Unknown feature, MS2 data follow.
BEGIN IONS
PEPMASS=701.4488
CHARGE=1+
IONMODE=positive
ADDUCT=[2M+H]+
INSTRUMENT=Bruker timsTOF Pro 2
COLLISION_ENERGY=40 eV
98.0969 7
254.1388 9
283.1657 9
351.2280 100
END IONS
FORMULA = C19H30N2O4
GROUPS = amide; lactam; morpholine
SMILES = CC1(C)CN(C(=O)C2CC(=O)N(C3CCCC3)C2)CC2(CCOC2)O1
NAME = 1-cyclopentyl-4-{7,7-dimethyl-2,6-dioxa-9-azaspiro[4.5]decane-9-carbonyl}pyrrolidin-2-one
